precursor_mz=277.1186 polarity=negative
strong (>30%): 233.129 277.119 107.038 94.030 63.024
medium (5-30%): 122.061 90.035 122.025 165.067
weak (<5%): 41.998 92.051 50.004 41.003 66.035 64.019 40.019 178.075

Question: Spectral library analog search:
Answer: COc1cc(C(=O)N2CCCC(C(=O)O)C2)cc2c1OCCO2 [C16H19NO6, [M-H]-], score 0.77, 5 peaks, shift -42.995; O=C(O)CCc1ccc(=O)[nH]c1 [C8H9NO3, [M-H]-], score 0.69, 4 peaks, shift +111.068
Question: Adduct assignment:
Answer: [M-H]-
Question: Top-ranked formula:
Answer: C14H18N2O4
Question: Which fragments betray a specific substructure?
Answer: 41.998 = cyanate
Question: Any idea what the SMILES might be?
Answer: c1ncc(COC)cc1C(=O)N1CCCC(C(=O)O)C1
Question: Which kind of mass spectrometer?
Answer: Orbitrap ID-X, MSn scans merged into one pseudo-MS2
Question: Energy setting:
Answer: merged NCE 20/30/40/60
